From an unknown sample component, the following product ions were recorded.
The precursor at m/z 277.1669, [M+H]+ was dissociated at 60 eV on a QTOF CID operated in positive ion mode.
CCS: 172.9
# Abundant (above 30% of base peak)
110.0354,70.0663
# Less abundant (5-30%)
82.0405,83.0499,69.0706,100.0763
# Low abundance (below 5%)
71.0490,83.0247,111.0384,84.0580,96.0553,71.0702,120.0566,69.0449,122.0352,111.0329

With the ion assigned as [M+H]+, the free molecule has mass 277.1669 - 1.0073 = 276.1596.
We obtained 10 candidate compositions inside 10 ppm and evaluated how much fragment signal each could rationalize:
C12H25N2O3P -2.4 ppm, 98%
C13H25ClN2O2 -3.0 ppm, 96%
C14H20N4O2 +3.6 ppm, 98%
Result: C14H20N4O2 (+3.6 ppm, RDBE 7). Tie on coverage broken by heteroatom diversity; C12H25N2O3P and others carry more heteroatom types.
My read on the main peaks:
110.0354 C4H4N3O+, loss of C10H17NO
100.0763 C5H10NO+, loss of C9H11N3O
83.0499 C5H7O+, loss of C9H14N4O
82.0405 C3H4N3+, loss of C11H17NO2
71.0490 C4H7O+, loss of C10H14N4O
70.0663 C4H8N+, loss of C10H13N3O2
69.0706 C5H9+, loss of C9H12N4O2
Matched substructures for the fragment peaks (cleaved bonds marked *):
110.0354 *C(=O)Nc1cnn(*)c1
100.0763 *NC1C2COCC21
83.0499 *C1C2COCC12
82.0405 *Nc1cnn(*)c1
Answer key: 1-[1-(1-cyclopropylethyl)-1H-pyrazol-4-yl]-3-[(1R,5S,6R)-3-oxabicyclo[3.1.0]hexan-6-yl]urea (C14H20N4O2); SMILES n1(C(C)C2CC2)cc(NC(=O)NC2C3COCC32)cn1
